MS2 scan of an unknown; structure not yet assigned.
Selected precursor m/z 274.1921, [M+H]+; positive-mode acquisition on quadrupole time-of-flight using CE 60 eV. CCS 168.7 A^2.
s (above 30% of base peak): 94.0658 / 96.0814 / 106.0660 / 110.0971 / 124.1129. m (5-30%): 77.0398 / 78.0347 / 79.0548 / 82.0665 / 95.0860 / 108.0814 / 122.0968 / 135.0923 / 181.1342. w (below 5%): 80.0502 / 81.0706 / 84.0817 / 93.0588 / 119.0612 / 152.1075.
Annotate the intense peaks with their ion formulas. 124.1129 C8H14N+; 110.0971 C7H12N+; 106.0660 C7H8N+; 96.0814 C6H10N+; 94.0658 C6H8N+
Fragment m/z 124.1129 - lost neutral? C8H10N2O
What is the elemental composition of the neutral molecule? C16H23N3O
Which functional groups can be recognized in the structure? amide; tertiary amine; pyridine; piperidine
Annotation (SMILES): O=C(NCCc1ccccn1)C12CCCN(CCC1)C2
